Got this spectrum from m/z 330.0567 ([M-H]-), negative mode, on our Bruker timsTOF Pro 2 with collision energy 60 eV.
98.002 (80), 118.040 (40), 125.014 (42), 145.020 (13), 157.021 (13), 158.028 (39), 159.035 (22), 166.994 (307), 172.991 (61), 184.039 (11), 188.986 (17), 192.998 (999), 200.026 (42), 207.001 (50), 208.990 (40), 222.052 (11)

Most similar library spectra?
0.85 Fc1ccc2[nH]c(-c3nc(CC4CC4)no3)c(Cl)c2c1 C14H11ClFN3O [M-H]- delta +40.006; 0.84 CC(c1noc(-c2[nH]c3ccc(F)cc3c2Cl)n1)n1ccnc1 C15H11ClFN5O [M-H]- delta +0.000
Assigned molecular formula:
C15H11ClFN5O
Determine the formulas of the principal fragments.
200.026 C10H3FN3O-, 166.994 C8H3ClFN-
What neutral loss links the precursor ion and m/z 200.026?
C5H7ClN2
Detected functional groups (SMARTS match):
benzene ring; indole; pyrazole; aryl fluoride; aryl chloride
Connectivity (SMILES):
Cn1nccc1Cc1noc(-c2[nH]c3ccc(F)cc3c2Cl)n1
